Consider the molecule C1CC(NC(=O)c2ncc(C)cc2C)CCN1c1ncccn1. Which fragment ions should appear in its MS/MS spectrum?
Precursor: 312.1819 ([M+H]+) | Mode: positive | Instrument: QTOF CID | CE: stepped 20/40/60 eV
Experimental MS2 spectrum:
312.183 43 C17H22N5O+
162.103 100 C9H12N3+
160.088 3 C9H10N3+
147.080 2
134.072 37 C7H8N3+
108.056 56 C5H6N3+
106.066 18 C7H8N+
81.045 3 C4H5N2+
79.055 3
79.030 8 C4H3N2+
77.040 4 C6H5+
CCS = 175.6
